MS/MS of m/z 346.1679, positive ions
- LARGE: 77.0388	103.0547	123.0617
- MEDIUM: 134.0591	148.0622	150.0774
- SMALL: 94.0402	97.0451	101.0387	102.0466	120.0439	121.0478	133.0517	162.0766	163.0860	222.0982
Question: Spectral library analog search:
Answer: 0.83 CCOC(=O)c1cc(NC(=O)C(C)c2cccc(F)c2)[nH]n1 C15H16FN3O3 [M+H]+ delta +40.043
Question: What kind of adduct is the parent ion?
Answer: [M+H]+
Question: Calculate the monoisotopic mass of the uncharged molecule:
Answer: 345.1601
Question: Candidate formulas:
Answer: C16H27NO5S (-1.1 ppm), C17H20FN5O2 (+1.5 ppm), C20H19N5O (+4.8 ppm), C16H24FNO6 (+5.4 ppm), C13H29Cl2N3O3 (+5.9 ppm); 49 CHNOPSFCl formulas within 10 ppm
Question: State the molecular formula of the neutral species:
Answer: C17H20FN5O2
Question: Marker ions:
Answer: 77.0388 = phenyl
Question: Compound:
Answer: 2-(6-{[2-(4-fluorophenyl)ethyl](methyl)amino}-9H-purin-9-yl)propane-1,3-diol
Question: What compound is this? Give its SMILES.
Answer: CN(CCc1ccc(F)cc1)c1ncnc2c1ncn2C(CO)CO
Question: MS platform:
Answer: Bruker timsTOF Pro 2
Question: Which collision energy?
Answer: 60 eV
Question: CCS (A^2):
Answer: 176.1
